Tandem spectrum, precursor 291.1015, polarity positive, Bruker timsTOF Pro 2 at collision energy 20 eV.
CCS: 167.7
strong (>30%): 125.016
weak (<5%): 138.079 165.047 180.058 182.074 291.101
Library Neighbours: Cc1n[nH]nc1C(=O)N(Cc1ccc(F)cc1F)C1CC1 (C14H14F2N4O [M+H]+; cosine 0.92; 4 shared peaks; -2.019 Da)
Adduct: [M+H]+
Neutral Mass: 290.0934
Candidate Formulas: C17H16F2S (+0.5 ppm), C14H15ClN4O (+2.7 ppm), C15H10N6O (+9.0 ppm); 47 CHNOPSFCl formulas within 10 ppm
Formula: C14H15ClN4O
Precursor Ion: C14H16ClN4O+
Groups: amide, benzene ring, aryl chloride
Smiles: Cc1n[nH]nc1C(=O)N(Cc1ccc(Cl)cc1)C1CC1
